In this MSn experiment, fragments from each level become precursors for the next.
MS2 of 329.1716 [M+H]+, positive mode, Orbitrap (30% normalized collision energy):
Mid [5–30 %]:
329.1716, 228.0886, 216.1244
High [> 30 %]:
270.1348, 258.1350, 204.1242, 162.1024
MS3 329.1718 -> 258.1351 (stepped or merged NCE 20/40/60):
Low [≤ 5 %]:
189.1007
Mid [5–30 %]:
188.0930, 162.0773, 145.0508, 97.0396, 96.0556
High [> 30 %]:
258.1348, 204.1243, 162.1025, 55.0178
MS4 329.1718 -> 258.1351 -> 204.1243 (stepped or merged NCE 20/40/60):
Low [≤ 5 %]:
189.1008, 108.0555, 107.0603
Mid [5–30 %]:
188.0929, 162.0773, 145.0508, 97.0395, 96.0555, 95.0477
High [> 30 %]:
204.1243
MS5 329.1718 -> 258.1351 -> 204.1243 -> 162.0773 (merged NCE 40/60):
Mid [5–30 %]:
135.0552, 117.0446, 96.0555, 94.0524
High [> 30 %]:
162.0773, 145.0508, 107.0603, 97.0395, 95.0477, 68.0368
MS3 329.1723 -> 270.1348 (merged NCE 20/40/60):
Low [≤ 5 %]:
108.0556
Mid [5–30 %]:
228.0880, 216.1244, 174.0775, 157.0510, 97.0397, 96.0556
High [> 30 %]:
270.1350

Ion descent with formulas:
C16H21N6O2+ -(C3H5NO)-> C13H16N5O+ -(C3H2O)-> C10H14N5+ -(C3H6)-> C7H8N5+
C16H21N6O2+ -(C2H5NO)-> C14H16N5O+
Chemical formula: C16H20N6O2
Structure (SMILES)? CC(=O)N1CC(C(=O)Nc2cc(C(C)C)nn2-c2ncccn2)C1
